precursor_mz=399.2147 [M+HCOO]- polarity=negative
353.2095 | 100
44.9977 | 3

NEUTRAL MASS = 354.2168
FORMULA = C19H26N6O
FRAGMENTS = 353.2095 C19H25N6O-
SMILES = O=C(Nc1cccc(Cn2cncn2)c1)N1CCCC(N2CCCC2)C1
INSTRUMENT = Orbitrap ID-X
COLLISION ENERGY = 15% (normalized)
